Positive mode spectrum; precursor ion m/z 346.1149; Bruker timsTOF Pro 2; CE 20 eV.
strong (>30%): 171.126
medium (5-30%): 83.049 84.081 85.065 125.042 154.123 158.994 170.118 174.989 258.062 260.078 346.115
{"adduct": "[M+H]+", "formula": "C15H23NO4S2", "precursor_ion": "C15H24NO4S2+", "groups": "sulfonamide, morpholine, thiophene", "smiles": "Cc1cc(C)c(S(=O)(=O)N2CC(C)(C)OC3(CCOC3)C2)s1"}
